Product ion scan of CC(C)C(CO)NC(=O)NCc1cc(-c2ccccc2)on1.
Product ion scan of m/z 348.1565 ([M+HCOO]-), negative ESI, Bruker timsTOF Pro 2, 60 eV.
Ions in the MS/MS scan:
65.9974	12	C3NO-
102.0342	70
117.0345	3
126.0339	25	C9H4N-
144.0455	100	C9H6NO-
